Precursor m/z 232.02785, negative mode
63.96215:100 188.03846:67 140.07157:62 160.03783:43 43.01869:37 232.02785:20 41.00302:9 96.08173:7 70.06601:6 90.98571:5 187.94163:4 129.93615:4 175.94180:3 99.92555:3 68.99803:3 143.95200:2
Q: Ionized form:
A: [M-H]-
Q: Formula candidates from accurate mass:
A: C5H9F2NO7 (+1.8 ppm), C6H13F2NO2S2 (-1.9 ppm), C11H8ClN3O (-2.0 ppm), C8H11NO5S (-2.9 ppm), C9H12FNOS2 (+3.0 ppm); 8 CHNOPSFCl formulas within 5 ppm
Q: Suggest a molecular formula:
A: C8H11NO5S
Q: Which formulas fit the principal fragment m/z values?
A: 188.03846 C7H10NO3S-, 140.07157 C7H10NO2-, 96.08173 C6H10N-, 90.98571 C2H3O2S-, 70.06601 C4H8N-, 63.96215 O2S-, 43.01869 C2H3O-, 41.00302 C2HO-
Q: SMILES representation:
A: CC1(C)C(C(=O)O)N2C(=O)CC2S1(=O)=O
Q: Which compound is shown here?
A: Sulbactam
Q: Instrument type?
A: Orbitrap ID-X, MSn scans merged into one pseudo-MS2
Q: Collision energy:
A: NCE 15/20/40/60 merged
